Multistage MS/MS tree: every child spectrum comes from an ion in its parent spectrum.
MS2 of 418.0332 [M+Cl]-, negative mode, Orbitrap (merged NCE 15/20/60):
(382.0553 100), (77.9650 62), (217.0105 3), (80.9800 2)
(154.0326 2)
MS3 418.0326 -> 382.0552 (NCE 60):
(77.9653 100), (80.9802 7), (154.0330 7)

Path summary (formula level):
C12H21ClN3O5S3- -(ClH)-> C12H20N3O5S3-
From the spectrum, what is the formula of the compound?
C12H21N3O5S3
Chemotaxonomic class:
Thienothiazines
Write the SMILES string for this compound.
S1(=O)(=O)c2sc(S(N)(=O)=O)cc2C(NCC)CN1CCCOC
Which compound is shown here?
Brinzolamide
